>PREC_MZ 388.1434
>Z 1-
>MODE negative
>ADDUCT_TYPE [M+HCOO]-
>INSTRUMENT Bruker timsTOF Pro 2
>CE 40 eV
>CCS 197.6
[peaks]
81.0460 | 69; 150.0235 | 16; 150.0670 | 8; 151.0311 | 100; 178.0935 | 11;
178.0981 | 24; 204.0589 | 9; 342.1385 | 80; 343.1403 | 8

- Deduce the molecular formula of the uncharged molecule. C17H18FN5O2
- Structure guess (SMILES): Cn1cc(C(=O)NC2CCN(c3nc4c(F)cccc4o3)CC2)cn1
- What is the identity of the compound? N-[1-(4-fluoro-1,3-benzoxazol-2-yl)piperidin-4-yl]-1-methyl-1H-pyrazole-4-carboxamide
